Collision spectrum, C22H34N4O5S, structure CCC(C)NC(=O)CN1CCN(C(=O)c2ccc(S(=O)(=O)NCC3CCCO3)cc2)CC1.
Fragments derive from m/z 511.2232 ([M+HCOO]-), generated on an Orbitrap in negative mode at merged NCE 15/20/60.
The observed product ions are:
strong (>30%): 465.218
medium (5-30%): 64.970 82.029 92.050 135.056 155.118 164.038 181.134 198.160 218.129 219.113 240.069
